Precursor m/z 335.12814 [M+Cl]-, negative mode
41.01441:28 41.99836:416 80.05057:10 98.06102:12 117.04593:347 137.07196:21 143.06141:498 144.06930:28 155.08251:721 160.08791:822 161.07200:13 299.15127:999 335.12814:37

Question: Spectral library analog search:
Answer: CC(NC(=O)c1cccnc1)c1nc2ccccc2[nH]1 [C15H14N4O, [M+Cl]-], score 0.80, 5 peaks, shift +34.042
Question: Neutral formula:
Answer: C16H20N4O2
Question: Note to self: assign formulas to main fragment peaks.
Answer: 299.15127 C16H19N4O2-, 160.08791 C9H10N3-, 155.08251 C7H11N2O2-
Question: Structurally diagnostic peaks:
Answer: 41.99836 = cyanate
Question: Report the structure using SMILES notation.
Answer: CC(NC(=O)C1CCN(C)C(=O)C1)c1nc2ccccc2[nH]1
Question: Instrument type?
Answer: Orbitrap ID-X, MSn scans merged into one pseudo-MS2
Question: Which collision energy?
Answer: stepped or merged NCE 15/20/40/60
